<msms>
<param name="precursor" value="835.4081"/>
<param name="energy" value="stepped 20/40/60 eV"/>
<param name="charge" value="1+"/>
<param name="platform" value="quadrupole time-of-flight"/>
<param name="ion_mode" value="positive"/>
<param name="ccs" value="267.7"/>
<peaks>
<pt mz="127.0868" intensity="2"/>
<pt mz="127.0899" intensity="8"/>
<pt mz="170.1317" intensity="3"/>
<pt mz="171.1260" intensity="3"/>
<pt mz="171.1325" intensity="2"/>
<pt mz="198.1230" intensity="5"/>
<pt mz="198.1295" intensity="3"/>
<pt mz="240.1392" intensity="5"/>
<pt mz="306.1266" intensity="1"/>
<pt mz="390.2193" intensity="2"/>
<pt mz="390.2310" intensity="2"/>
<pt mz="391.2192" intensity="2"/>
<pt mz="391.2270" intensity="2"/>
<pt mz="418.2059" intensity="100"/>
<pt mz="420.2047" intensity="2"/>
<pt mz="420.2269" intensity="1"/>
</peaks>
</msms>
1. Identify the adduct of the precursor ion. [2M+H]+
2. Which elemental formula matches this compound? C18H26F3N5O3
3. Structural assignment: Cc1nn(CC(F)(F)F)c(C)c1C1COCCN1C(=O)CN1CCN(C)C(=O)C1
